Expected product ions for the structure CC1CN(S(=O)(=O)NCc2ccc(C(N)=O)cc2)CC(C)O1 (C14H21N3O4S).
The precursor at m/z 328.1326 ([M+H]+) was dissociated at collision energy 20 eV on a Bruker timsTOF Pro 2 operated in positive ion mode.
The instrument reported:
134.0605: 100 (C8H8NO+)
132.0441: 9 (C8H6NO+)
132.0504: 8
175.1250: 8
106.0650: 6 (C7H8N+)
121.0770: 6 (C7H9N2+)
312.1054: 5 (C13H18N3O4S+)
